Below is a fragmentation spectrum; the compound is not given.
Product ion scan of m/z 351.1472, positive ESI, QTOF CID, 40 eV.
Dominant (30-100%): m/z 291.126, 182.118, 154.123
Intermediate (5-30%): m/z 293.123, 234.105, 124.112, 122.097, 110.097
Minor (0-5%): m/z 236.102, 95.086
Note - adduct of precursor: [M+H]+. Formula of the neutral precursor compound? C18H23ClN2O3. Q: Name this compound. methyl 2-{[(4-chloro-2-methylphenyl)carbamoyl]methyl}-octahydrocyclopenta[c]pyrrole-1-carboxylate. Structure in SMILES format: COC(=O)C1C2CCCC2CN1CC(=O)Nc1ccc(Cl)cc1C.
